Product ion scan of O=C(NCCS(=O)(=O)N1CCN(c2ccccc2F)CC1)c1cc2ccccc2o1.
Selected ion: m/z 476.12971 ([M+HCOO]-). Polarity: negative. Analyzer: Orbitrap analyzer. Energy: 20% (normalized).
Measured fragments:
{"peak_list": [[430.12340, 708], [250.01646, 36], [243.05982, 999], [160.03971, 30], [63.96195, 35], [44.99764, 119]]}
